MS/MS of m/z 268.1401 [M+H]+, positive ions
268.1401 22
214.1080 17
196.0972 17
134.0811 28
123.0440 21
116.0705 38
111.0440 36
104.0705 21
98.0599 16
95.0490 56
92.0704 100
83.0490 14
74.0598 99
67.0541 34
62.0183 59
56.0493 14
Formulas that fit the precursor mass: C9H19F2N5S (-0.4 ppm), C11H17N5O3 (-1.2 ppm), C10H21NO7 (+3.8 ppm); 4 CHNOPSFCl formulas within 5 ppm
Give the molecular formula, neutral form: C10H21NO7
Formula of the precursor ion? C10H22NO7+
Peak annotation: 116.0705 C5H10NO2+; 92.0704 C3H10NO2+; 74.0598 C3H8NO+
Is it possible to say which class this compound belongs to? Alcohols and polyols
Best-matching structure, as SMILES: OCC(CO)NC1CC(O)(CO)C(O)C(O)C1O
Putative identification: voglibose
Which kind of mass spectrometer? Orbitrap ID-X
Which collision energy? 45% (normalized)
